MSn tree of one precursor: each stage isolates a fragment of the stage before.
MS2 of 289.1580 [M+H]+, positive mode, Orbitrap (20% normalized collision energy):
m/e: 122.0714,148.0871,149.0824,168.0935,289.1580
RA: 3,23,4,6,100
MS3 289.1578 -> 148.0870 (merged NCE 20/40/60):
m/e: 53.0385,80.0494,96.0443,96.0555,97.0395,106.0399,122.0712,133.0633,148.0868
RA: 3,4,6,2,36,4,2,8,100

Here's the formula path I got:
C14H18FN6+ -(C6H8FN3)-> C8H10N3+
Q: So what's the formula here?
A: C14H17FN6
Q: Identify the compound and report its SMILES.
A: CCc1ncnc(N2CCN(c3ncccn3)CC2)c1F
